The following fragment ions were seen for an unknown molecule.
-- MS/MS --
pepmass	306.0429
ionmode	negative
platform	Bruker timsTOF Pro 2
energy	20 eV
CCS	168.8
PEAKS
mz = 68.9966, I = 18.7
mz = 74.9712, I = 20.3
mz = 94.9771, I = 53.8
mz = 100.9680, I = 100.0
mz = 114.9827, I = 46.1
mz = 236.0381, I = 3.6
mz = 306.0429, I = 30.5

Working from [M-H]-: M = 306.0429 + 1.0073 = 307.0502 Da.
61 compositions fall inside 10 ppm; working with C12H12F3NO3S (+3.8 ppm; RDBE 6).
Interpretation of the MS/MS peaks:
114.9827 C2H2F3S-, loss of C10H9NO3
100.9680 CF3S-, loss of C11H11NO3
94.9771 C2HF2S-, loss of C10H10FNO3
74.9712 C2FS-, loss of C10H11F2NO3
68.9966 CF3-, loss of C11H11NO3S
The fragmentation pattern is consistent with O=C(CSC(F)(F)F)NCc1ccc2c(c1)OCCO2, formula C12H12F3NO3S.
